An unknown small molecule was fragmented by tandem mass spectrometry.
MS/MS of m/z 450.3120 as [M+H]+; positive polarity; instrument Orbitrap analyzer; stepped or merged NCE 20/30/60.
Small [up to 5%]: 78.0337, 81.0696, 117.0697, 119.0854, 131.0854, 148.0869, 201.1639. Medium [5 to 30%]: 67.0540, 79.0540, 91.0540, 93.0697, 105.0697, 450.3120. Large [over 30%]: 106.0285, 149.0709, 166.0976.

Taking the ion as [M+H]+, the neutral mass is 450.3120 - 1.0073 = 449.3047 Da.
Filtering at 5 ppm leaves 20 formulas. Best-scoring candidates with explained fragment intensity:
C28H39N3O2 +1.1 ppm, 100%
C25H40FN3O3 -1.4 ppm, 100%
C23H40ClN7 +3.0 ppm, 88%
C21H36FN9O +4.5 ppm, 100%
Result: C28H39N3O2 (+1.1 ppm, RDBE 11). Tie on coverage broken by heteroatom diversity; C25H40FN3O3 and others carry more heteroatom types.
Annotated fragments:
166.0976 C8H12N3O+, loss of C20H28O
149.0709 C8H9N2O+, loss of C20H31NO
106.0285 C6H4NO+, loss of C22H36N2O
93.0697 C7H9+, loss of C21H31N3O2
91.0540 C7H7+, loss of C21H33N3O2
79.0540 C6H7+, loss of C22H33N3O2
67.0540 C5H7+, loss of C23H33N3O2
Matched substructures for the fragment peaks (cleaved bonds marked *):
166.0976 *NCCNC(=O)c1cccnc1
149.0709 *CCNC(=O)c1cccnc1
106.0285 *C(=O)c1cccnc1
93.0697 *C=CCC=CCC
Solution: Nicodicosapent (C28H39N3O2), SMILES CCC=CCC=CCC=CCC=CCC=CCCCC(=O)NCCNC(=O)c1cccnc1.
